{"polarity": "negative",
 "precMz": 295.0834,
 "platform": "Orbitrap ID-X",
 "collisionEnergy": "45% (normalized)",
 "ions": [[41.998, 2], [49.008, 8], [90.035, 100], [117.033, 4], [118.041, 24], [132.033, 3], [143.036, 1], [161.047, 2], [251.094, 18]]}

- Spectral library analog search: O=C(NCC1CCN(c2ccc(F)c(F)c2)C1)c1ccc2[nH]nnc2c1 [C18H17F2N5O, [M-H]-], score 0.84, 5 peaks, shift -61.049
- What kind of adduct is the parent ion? [M-H]-
- What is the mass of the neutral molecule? 296.0909
- Formula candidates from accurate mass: C7H13F5N4O3 (-0.4 ppm), C15H12N4O3 (-0.9 ppm), C10H13ClN8O (+2.0 ppm), C9H18Cl2N6O (-4.2 ppm); 22 CHNOPSFCl formulas within 5 ppm
- Formula: C15H12N4O3
- Sum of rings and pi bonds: 12
- Give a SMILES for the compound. O=C(NCc1cccc(C(=O)O)c1)c1ccc2n[nH]nc2c1
